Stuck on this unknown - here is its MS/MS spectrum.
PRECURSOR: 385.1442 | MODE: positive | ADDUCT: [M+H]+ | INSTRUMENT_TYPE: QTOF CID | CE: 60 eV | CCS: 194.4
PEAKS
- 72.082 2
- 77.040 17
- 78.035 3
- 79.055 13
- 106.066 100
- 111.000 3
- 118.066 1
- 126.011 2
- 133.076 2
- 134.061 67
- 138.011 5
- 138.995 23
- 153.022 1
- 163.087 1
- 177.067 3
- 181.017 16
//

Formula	C20H21ClN4O2
Smiles	Cc1ccncc1CC(=O)N(Cc1nnc(-c2ccccc2Cl)o1)C(C)C
